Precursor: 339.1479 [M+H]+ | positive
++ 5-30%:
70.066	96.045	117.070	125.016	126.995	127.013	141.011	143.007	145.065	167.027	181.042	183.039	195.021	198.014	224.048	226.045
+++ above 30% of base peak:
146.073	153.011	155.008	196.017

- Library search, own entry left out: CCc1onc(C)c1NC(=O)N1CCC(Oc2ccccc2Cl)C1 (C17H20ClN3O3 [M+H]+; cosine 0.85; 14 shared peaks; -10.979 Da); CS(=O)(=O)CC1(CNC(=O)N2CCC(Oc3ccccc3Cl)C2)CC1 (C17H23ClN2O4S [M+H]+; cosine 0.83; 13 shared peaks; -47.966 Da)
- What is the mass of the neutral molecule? 338.1397
- Top-ranked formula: C17H23ClN2O3
- Give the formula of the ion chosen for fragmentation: C17H24ClN2O3+
- Write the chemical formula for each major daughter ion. 224.048 C11H11ClNO2+, 196.017 C9H7ClNO2+, 195.021 C10H8ClO2+, 181.042 C10H10ClO+, 153.011 C8H6ClO+, 145.065 C10H9O+, 141.011 C7H6ClO+, 125.016 C7H6Cl+
- Any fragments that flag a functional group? 125.016 = chlorobenzyl, 70.066 = pyrrolinium (proline/pyrrolidine immonium)
- Top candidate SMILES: COC1(CNC(=O)N2CCC(Oc3ccccc3Cl)C2)CCC1
- Which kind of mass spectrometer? Bruker timsTOF Pro 2
- Energy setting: 40 eV
- Collision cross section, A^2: 177.1
